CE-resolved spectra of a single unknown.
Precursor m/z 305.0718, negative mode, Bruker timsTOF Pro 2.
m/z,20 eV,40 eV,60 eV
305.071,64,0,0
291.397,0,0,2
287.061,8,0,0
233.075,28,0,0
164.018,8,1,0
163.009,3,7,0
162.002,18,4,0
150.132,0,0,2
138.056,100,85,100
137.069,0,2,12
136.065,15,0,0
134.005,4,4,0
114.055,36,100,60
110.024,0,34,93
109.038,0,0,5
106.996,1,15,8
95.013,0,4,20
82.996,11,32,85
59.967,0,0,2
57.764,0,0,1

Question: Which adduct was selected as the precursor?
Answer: [M-H]-
Question: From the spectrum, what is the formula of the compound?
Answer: C13H14N4O3S
Question: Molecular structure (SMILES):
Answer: O=C(O)C1CCCN1C(=O)c1cn(Cc2cccs2)nn1
